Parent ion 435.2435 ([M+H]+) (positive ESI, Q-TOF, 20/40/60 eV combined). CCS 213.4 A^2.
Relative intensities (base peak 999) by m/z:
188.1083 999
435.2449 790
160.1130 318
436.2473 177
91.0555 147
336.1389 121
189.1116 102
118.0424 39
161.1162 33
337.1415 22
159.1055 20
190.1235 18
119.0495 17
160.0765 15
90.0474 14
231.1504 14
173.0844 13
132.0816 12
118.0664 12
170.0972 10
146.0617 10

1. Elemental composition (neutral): C22H34N4O3S
2. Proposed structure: O=C(c1ccc(CN2CCN(S(=O)(=O)N3CCCCCC3)CC2)cc1)N1CCCC1
